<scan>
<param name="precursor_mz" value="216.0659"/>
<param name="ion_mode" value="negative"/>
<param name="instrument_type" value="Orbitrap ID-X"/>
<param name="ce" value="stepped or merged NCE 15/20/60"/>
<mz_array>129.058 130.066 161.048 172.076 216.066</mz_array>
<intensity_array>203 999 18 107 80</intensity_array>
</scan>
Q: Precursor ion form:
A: [M-H]-
Q: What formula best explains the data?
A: C12H11NO3
Q: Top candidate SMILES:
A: Cc1ccccc1-c1noc(C)c1C(=O)O
